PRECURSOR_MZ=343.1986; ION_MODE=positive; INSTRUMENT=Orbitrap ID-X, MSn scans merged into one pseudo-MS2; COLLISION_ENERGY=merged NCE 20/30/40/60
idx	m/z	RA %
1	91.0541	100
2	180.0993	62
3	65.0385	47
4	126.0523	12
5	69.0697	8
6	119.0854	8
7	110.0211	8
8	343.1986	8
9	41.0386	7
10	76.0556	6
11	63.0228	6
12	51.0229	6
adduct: [M+H]+
formula: C18H25F3N2O
smiles: CCC(C(=O)NCC1CCN(CC(F)(F)F)CC1)c1ccccc1
